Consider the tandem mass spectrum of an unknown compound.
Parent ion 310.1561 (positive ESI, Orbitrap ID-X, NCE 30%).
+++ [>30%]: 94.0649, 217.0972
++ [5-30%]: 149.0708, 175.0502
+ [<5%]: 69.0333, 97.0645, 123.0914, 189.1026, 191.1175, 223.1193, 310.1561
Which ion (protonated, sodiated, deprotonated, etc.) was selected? [M+H]+
Deduce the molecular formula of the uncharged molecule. C18H19N3O2
Which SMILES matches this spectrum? Cc1c(NC(=O)Nc2ccccc2)cccc1NC(=O)C1CC1
